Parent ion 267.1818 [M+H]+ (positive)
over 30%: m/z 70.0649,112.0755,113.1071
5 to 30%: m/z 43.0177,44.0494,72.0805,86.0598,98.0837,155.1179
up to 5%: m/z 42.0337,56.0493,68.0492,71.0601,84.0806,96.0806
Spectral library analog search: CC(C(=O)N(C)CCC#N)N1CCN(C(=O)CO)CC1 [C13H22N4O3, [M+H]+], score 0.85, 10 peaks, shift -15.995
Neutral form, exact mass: 266.1743
Formula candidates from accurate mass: C13H22N4O2 (+0.9 ppm), C10H23FN4O3 (-3.4 ppm), C8H23ClN8 (+4.1 ppm)
State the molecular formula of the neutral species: C13H22N4O2
What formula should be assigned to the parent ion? C13H23N4O2+
Annotate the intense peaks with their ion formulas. 155.1179 C8H15N2O+; 113.1071 C6H13N2+; 112.0755 C6H10NO+; 98.0837 C5H10N2+; 70.0649 C4H8N+
What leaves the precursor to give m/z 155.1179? C5H8N2O
Output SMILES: CC(=O)N1CCN(C(C)c2nc(C(C)C)no2)CC1
Which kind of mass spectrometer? Orbitrap ID-X
Collision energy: NCE 60%
